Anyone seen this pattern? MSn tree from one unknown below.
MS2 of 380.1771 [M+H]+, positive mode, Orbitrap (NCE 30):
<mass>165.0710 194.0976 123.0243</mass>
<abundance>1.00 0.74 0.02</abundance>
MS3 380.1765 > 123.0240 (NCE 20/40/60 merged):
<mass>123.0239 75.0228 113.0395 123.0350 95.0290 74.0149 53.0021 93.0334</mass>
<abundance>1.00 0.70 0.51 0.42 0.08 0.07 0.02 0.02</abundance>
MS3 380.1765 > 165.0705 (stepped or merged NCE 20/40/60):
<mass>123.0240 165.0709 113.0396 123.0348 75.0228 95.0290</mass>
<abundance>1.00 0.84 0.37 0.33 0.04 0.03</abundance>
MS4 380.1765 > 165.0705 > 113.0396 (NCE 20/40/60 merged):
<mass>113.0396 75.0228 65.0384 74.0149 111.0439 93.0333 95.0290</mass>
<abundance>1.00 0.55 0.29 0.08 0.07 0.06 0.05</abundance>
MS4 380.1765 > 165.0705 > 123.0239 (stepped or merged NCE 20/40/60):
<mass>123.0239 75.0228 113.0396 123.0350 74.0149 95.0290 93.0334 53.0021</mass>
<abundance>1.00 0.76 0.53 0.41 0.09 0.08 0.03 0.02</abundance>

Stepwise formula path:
C22H23FN3O2+ -(C15H19N3O)-> C7H4FO+
C22H23FN3O2+ -(C12H13N3O)-> C10H10FO+ -(C3H6)-> C7H4FO+
Q: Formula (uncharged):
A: C22H22FN3O2
Q: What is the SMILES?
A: C1(n2c(=O)[nH]c3ccccc32)=CCN(CCCC(=O)c2ccc(F)cc2)CC1
Q: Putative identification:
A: droperidol
